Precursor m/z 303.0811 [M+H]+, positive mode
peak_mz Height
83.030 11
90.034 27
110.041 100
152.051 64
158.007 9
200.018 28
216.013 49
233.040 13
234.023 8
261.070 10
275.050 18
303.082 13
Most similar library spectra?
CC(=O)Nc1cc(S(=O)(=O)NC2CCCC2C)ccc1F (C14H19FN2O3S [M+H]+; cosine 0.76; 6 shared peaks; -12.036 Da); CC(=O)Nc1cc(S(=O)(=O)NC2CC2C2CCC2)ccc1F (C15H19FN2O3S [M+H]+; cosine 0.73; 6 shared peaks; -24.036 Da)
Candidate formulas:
C12H15FN2O4S (+0.6 ppm), C13H19O4PS (-1.1 ppm), C12H18ClF3OS (+6.4 ppm), C12H18N2O3S2 (-6.8 ppm), C8H11FN8O2S (+9.4 ppm); 61 CHNOPSFCl formulas within 10 ppm
Determine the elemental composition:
C12H15FN2O4S
Which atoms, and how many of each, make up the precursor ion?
C12H16FN2O4S+
Losses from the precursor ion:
C2H4 (ethylene) to 275.050, C2H2O (ketene) to 261.070
Structure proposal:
CC(=O)Nc1cc(S(=O)(=O)NC2CCOC2)ccc1F
Instrument:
Bruker timsTOF Pro 2
CE:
20/40/60 eV combined
CCS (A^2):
160.3
